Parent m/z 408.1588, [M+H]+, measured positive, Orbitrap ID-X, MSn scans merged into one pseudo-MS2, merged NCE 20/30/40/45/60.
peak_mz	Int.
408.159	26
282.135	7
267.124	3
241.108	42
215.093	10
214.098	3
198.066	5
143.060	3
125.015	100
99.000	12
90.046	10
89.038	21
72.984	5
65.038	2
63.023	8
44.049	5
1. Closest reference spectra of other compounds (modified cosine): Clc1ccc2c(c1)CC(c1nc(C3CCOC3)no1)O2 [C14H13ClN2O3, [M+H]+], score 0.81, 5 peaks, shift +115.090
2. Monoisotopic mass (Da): 407.1513
3. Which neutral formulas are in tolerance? C22H22ClN5O (+0.6 ppm), C27H21NO3 (-1.5 ppm), C16H32ClF2NO2S2 (-3.9 ppm); 70 CHNOPSFCl formulas within 5 ppm
4. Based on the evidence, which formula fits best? C22H22ClN5O
5. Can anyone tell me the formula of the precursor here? C22H23ClN5O+
6. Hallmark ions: 125.015 = chlorobenzyl
7. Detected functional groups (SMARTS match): tertiary amine; benzene ring; pyridine; piperazine; furan; pyrimidine; aryl chloride
8. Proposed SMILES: C1CN(c2ncnc3c2oc2nc(C)cc(C)c23)CCN1Cc1ccc(Cl)cc1
9. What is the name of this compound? 4-[4-(4-chlorobenzyl)-1-piperazinyl]-7,9-dimethylpyrido[3',2':4,5]furo[3,2-d]pyrimidine
